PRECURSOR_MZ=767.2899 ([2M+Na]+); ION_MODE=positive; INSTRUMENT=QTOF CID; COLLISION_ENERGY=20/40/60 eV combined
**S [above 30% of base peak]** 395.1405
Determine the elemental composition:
C20H24N2O3S
